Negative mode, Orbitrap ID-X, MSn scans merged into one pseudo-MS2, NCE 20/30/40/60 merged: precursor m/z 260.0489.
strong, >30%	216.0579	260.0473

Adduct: [M-H]-
Formula: C14H12ClNO2
Class: Benzenoids > Benzene and substituted derivatives > Benzoic acids and derivatives
Smiles: Cc1c(Cl)cccc1Nc1ccccc1C(=O)O
Name: tolfenamic acid
